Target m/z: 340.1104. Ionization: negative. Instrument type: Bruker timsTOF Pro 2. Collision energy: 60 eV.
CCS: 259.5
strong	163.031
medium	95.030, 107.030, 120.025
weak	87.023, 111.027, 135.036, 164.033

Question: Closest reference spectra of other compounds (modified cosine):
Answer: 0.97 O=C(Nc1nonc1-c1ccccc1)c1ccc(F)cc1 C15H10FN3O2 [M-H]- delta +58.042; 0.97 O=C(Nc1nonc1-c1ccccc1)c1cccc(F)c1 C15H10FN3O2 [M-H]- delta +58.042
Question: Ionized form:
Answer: [M-H]-
Question: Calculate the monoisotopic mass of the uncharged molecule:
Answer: 341.1176
Question: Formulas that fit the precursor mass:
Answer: C18H16FN3O3 (+0.3 ppm), C11H24N3O5PS (+0.7 ppm), C17H21ClFNO3 (-5.1 ppm); 64 CHNOPSFCl formulas within 10 ppm
Question: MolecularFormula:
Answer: C18H16FN3O3
Question: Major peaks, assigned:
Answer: 120.025 C7H3FN-, 107.030 C7H4F-, 95.030 C6H4F-
Question: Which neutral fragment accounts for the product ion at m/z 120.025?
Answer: C11H12N2O3
Question: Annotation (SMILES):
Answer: CC(C)Oc1ccc(-c2nonc2NC(=O)c2ccc(F)cc2)cc1
Question: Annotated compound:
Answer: 4-fluoro-N-{4-[4-(propan-2-yloxy)phenyl]-1,2,5-oxadiazol-3-yl}benzamide
